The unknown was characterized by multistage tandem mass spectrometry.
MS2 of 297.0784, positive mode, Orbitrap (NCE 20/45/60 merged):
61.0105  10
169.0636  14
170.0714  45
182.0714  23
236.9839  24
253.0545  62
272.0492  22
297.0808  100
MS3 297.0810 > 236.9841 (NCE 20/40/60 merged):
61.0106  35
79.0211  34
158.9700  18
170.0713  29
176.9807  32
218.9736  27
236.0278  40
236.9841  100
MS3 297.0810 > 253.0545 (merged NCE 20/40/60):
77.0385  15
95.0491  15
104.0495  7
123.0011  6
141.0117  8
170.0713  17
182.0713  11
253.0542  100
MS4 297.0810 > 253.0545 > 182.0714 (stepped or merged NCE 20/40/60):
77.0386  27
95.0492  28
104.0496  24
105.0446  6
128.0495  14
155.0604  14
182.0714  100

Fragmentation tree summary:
C17H14ClN2O+ -(C4H12)-> C13H2ClN2O+
C17H14ClN2O+ -(C2H4O)-> C15H10ClN2+
{"adduct": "[M+H-2H2O]+", "formula": "C17H17ClN2O3", "smiles": "c1cnc(OC2CCOC2)cc1C(=O)Nc1cc(Cl)ccc1C"}
